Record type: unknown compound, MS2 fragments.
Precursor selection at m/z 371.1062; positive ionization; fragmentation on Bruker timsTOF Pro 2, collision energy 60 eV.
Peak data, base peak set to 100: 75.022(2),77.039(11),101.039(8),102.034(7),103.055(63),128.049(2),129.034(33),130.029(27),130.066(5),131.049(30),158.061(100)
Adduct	[M+H]+
Formula	C19H18N2O4S
Smiles	C=C1c2ccccc2C(=O)N1CC(=O)Nc1ccc(S(=O)(=O)CC)cc1
